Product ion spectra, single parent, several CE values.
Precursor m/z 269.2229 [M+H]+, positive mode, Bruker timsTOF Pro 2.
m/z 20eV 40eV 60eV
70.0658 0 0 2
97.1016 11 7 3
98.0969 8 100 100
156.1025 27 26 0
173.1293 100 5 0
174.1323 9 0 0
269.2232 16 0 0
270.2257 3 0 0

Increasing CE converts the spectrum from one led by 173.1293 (C8H17N2O2+) to one led by 98.0969 (C6H12N+).
Q: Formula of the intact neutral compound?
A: C15H28N2O2
Q: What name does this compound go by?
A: 1-(4-amino-2-methylpiperidin-1-yl)-2-[(2-methylcyclohexyl)oxy]ethan-1-one
Q: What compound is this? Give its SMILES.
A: CC1CCCCC1OCC(=O)N1CCC(N)CC1C
